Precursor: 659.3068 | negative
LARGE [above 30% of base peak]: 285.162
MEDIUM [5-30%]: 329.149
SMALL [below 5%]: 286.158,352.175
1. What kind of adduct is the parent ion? [2M-H]-
2. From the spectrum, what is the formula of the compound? C18H22N2O4
3. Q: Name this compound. 2-{4-[3-(3,5-dimethyl-1,2-oxazol-4-yl)propanamido]phenyl}-2-methylpropanoic acid
4. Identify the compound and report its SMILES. Cc1noc(C)c1CCC(=O)Nc1ccc(C(C)(C)C(=O)O)cc1
5. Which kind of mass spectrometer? Bruker timsTOF Pro 2
6. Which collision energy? 20 eV
7. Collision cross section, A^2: 253.4
